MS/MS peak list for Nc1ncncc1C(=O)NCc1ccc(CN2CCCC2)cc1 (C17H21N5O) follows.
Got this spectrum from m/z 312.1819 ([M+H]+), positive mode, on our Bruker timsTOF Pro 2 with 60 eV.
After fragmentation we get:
Tall: 94.041,119.074,122.035
Medium: 91.055,92.062,93.070,95.025,118.066,146.061
Short: 77.039,96.056,115.055,142.065,169.077
Collision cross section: 173.7
